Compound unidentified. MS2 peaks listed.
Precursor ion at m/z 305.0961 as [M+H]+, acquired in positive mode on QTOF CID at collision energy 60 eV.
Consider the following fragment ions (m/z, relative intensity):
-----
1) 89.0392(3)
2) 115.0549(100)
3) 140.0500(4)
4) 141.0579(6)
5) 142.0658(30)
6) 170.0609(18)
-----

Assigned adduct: [M+H]+. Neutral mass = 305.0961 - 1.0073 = 304.0888 Da.
Accurate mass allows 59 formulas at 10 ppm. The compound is C15H16N2O3S (+2.2 ppm, 9 rings plus double bonds).
What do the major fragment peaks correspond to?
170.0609 C11H8NO+, loss of C4H9NO2S
142.0658 C10H8N+, loss of C5H9NO3S
140.0500 C10H6N+, loss of C5H11NO3S
Observed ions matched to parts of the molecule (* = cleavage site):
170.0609 *C(=O)c1c[nH]cc1-c1ccccc1
142.0658 *c1c[nH]cc1-c1ccccc1
140.0500 *c1c[nH]cc1-c1ccccc1
Assigned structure c1(-c2c[nH]cc2C(=O)N2CC(S(C)(=O)=O)C2)ccccc1; molecular formula C15H16N2O3S.
